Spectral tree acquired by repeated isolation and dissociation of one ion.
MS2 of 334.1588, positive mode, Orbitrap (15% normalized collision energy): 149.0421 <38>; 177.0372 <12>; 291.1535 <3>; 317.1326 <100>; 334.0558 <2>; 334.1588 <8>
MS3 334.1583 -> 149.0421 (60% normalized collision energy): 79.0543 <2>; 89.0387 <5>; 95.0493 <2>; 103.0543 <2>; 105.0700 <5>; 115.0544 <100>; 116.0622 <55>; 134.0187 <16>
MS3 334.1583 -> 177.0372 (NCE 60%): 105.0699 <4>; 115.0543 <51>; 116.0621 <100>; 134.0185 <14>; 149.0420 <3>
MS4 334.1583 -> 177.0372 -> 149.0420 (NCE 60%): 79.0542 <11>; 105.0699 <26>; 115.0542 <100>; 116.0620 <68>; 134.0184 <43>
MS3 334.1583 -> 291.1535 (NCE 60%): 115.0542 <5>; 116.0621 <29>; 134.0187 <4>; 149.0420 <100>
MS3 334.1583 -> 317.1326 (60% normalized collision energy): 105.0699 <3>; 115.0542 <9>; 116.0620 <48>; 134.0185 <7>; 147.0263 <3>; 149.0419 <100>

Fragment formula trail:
C17H24N3O2S+ -(C8H15N3O2)-> C9H9S+
C17H24N3O2S+ -(C7H15N3O)-> C10H9OS+ -(CO)-> C9H9S+
C17H24N3O2S+ -(CHNO)-> C16H23N2OS+
C17H24N3O2S+ -(H3N)-> C17H21N2O2S+
Question: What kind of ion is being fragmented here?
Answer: [M+H]+
Question: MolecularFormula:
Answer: C17H23N3O2S
Question: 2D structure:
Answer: NC(=O)NCC1CCCN(C(=O)C2CCSc3ccccc32)C1
